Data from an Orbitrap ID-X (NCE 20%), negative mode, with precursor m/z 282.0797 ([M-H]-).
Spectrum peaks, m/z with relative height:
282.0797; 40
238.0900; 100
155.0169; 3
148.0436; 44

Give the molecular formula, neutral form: C13H17NO4S. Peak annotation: 238.0900 C12H16NO2S-; 148.0436 C5H10NO2S-. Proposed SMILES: Cc1ccc(S(=O)(=O)N2CCCCC2)cc1C(=O)O.
